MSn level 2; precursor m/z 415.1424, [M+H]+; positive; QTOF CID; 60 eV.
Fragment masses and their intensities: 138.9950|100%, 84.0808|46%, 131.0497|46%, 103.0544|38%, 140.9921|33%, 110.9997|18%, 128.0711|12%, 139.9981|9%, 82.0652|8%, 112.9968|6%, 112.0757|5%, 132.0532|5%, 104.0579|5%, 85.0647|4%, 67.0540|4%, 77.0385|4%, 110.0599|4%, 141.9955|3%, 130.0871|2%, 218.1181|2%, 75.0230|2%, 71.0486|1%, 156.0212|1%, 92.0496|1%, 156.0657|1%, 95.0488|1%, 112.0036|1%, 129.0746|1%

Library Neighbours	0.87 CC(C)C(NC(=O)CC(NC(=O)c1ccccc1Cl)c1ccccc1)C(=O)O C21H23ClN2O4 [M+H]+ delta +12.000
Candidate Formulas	C22H23ClN2O4 (+1.2 ppm), C11H21F2N8O5P (+2.6 ppm), C20H20ClFN6O (-4.8 ppm), C18H27N2O5PS (-6.5 ppm), C19H22F3N2O3P (+7.5 ppm); 193 CHNOPSFCl formulas within 10 ppm
Formula	C22H23ClN2O4
Diagnostic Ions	77.0385 = phenyl
Smiles	CC1(C(=O)O)CCN(C(=O)CC(NC(=O)c2ccccc2Cl)c2ccccc2)C1
